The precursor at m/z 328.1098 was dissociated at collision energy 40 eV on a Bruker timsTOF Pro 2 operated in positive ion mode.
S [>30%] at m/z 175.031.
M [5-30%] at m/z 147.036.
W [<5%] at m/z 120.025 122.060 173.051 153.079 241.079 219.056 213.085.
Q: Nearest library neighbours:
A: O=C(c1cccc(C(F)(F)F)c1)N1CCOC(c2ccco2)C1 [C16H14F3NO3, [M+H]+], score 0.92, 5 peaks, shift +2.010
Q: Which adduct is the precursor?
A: [M+H]+
Q: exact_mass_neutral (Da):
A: 327.1019
Q: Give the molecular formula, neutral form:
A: C17H14FN3O3
Q: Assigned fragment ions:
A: 175.031 C9H4FN2O+, 147.036 C8H4FN2+
Q: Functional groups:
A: amide, benzene ring, morpholine, furan, aryl fluoride
Q: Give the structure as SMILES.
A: O=C(c1cc2nccnc2cc1F)N1CCOC(c2ccco2)C1
